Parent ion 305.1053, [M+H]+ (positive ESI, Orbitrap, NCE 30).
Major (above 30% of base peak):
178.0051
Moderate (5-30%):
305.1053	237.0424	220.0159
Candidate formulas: C13H20O6S (-0.1 ppm), C9H16F4N4OS (-0.2 ppm), C16H17ClN2O2 (+0.6 ppm), C14H13FN4O3 (+2.8 ppm), C12H15F3N4S (+3.5 ppm); 25 CHNOPSFCl formulas within 5 ppm
What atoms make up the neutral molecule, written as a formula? C16H17ClN2O2
Candidate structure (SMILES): Cc1onc(-c2ccccc2Cl)c1C(=O)NC1CCCC1
